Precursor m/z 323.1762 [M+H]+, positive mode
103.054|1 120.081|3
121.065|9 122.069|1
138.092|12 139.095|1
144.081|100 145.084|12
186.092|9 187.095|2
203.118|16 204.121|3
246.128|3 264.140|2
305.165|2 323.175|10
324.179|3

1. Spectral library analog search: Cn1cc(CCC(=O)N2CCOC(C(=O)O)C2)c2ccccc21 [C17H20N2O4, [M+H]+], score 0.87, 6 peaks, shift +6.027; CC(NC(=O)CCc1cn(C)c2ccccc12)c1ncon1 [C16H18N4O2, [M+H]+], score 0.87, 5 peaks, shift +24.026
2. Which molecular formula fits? C20H22N2O2
3. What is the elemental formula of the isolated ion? C20H23N2O2+
4. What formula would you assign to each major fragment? 203.118 C12H15N2O+; 186.092 C12H12NO+; 144.081 C10H10N+; 138.092 C8H12NO+; 121.065 C8H9O+
5. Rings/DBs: 11
6. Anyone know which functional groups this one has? amide, alcohol, benzene ring, indole
7. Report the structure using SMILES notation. Cn1cc(CCC(=O)NC(CO)c2ccccc2)c2ccccc21
8. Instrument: Bruker timsTOF Pro 2
9. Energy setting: 20 eV
10. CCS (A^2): 170.3
